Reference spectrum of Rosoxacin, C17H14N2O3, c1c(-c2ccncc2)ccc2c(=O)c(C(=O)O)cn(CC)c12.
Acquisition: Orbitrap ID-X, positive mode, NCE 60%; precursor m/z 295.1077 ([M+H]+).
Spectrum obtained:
High [above 30% of base peak]	194.0840 [C13H10N2+]
Mid [5-30%]	222.0791 [C14H10N2O+], 221.0712 [C14H9N2O+], 267.0768 [C15H11N2O3+], 223.0870 [C14H11N2O+], 193.0762 [C13H9N2+], 295.1081 [C17H15N2O3+], 251.1181 [C16H15N2O+], 181.0762
Low [below 5%]	205.0762 [C14H9N2+], 249.1024 [C16H13N2O+], 166.0653, 207.0923 [C14H11N2+], 209.1077 [C14H13N2+], 206.0839 [C14H10N2+]
